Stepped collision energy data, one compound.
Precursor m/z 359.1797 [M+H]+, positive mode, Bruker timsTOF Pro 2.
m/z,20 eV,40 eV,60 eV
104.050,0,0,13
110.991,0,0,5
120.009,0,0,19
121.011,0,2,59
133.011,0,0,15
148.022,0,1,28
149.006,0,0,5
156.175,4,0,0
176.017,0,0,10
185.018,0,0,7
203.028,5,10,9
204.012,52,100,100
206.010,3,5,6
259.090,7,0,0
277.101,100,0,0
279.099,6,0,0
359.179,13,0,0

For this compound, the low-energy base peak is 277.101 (C14H17N2O2S+) and the high-energy base peak is 204.012 (C10H6NO2S+).
1. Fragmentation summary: 277.101 C14H17N2O2S+; 204.012 C10H6NO2S+; 203.028 C10H7N2OS+; 148.022 C8H6NS+; 120.009 C6H2NO2+; 104.050 C7H6N+
2. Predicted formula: C20H26N2O2S
3. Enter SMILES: CC(C)CN(C(=O)c1ccc(-c2cccs2)[nH]c1=O)C1CCCCC1
4. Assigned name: N-cyclohexyl-N-(2-methylpropyl)-2-oxo-6-(thiophen-2-yl)-1,2-dihydropyridine-3-carboxamide
